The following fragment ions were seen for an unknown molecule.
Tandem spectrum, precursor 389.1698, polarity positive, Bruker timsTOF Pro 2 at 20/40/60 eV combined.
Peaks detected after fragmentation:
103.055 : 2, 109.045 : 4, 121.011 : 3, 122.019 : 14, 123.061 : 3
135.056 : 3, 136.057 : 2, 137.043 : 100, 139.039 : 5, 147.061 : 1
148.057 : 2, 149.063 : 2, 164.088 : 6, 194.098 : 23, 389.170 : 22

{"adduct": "[M+H]+", "formula": "C21H25FN2O2S", "smiles": "CSc1ccc(CN(C)C(=O)CN2CCOC(c3ccc(F)cc3)C2)cc1", "name": "2-[2-(4-fluorophenyl)morpholin-4-yl]-N-methyl-N-{[4-(methylsulfanyl)phenyl]methyl}acetamide"}
